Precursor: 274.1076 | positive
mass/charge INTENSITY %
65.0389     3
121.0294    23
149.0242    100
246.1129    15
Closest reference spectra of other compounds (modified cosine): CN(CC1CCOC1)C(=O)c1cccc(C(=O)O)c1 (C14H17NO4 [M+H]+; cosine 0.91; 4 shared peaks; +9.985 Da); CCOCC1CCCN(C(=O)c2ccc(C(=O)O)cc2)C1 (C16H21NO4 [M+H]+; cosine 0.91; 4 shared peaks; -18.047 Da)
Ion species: [M+H-CH3OH]+
From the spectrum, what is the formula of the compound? C16H19NO5
Identify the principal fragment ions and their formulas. 246.1129 C14H16NO3+, 149.0242 C8H5O3+, 121.0294 C7H5O2+
Note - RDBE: 8
Structure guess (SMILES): COC(=O)C1(NC(=O)c2ccc3c(c2)OCO3)CCCCC1
MS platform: Bruker timsTOF Pro 2
Energy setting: 20/40/60 eV combined
CCS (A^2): 160.5
